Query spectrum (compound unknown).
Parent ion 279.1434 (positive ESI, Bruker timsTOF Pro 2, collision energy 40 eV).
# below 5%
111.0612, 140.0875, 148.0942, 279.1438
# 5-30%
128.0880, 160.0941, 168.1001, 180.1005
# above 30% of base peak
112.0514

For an [M+H]+ ion, the uncharged species has mass 279.1434 - 1.0073 = 278.1361 Da.
Got 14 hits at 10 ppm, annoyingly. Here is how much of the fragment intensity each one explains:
C11H17F3N4O +2.4 ppm, 100%
C9H14N10O +3.3 ppm, 88%
C8H18N6O5 +8.1 ppm, 76%
Note: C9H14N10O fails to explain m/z 128.0880, but C11H17F3N4O accounts for it as C7H11FN+.
In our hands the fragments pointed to C11H17F3N4O: +2.4 ppm, RDBE 4.
Interpretation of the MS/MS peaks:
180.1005 C8H13F3N+, loss of C3H5N3O
168.1001 C7H13F3N+, loss of C4H5N3O
160.0941 C8H12F2N+, loss of C3H6FN3O
148.0942 C7H12F2N+, loss of C4H6FN3O
140.0875 C8H11FN+, loss of C3H7F2N3O
128.0880 C7H11FN+, loss of C4H7F2N3O
112.0514 C4H6N3O+, loss of C7H12F3N
Parts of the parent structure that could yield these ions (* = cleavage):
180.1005 *CN1CCC(C(F)(F)F)C1(C)C
168.1001 *N1CCC(C(F)(F)F)C1(C)C
112.0514 *Cc1nn(C)c(=O)[nH]1
Best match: Cn1nc(CN2CCC(C(F)(F)F)C2(C)C)[nH]c1=O [C11H17F3N4O]
